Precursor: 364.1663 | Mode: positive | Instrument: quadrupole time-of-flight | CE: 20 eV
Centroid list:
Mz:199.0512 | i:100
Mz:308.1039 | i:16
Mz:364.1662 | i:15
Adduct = [M+H]+
Neutral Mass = 363.1583
Candidate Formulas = C14H21N9OS (+0.1 ppm), C21H21N3O3 (+2.0 ppm), C13H26ClN7OS (-4.9 ppm), C14H26FN5OS2 (+7.6 ppm); 71 CHNOPSFCl formulas within 10 ppm
Formula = C21H21N3O3
Neutral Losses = C4H8 (butene) to 308.1039
Name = N-(5-tert-butyl-2-hydroxyphenyl)-3-(pyrazin-2-yloxy)benzamide
Smiles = CC(C)(C)c1ccc(O)c(NC(=O)c2cccc(Oc3cnccn3)c2)c1
